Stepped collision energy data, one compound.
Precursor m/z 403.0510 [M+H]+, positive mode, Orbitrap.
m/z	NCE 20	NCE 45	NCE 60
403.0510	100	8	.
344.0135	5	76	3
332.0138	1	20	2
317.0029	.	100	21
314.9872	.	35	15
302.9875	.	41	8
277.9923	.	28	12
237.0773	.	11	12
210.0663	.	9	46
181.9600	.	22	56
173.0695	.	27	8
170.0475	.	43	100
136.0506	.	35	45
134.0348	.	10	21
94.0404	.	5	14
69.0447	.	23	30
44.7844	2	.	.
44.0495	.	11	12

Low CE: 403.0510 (C16H16BrN6O2+) most intense. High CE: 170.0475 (C10H6N2O+) most intense.
Q: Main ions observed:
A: 344.0135 C14H11BrN5O+, 332.0138 C13H11BrN5O+, 314.9872 C13H8BrN4O+, 237.0773 C13H9N4O+, 173.0695 C8H7N5+, 170.0475 C10H6N2O+, 136.0506 C6H6N3O+, 134.0348 C6H4N3O+
Q: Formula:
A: C16H15BrN6O2
Q: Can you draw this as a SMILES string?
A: CNC(=O)Cn1cc(Nc2cc(Oc3ccccc3Br)ncn2)cn1
